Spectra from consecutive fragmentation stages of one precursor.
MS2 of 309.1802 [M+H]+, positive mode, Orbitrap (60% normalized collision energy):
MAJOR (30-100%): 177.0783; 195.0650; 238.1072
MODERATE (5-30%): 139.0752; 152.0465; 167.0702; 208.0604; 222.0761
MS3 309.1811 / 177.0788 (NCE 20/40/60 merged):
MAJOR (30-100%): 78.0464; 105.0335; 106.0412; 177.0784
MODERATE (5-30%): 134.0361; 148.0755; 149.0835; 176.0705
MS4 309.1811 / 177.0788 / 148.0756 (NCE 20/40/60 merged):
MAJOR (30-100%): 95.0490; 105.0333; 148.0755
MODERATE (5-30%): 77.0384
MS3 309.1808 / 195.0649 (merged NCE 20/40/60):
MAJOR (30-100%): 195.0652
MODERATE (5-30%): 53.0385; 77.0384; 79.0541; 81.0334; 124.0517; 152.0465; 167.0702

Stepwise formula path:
C16H25N2O4+, minus C6H14NO2 gives C10H11NO2+, minus CHO gives C9H10NO+
C16H25N2O4+, minus C6H14N2 gives C10H11O4+
Formula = C16H24N2O4
Smiles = c1(OC)c(OC)cc(C(=O)NCCN2CCCC2)cc1OC
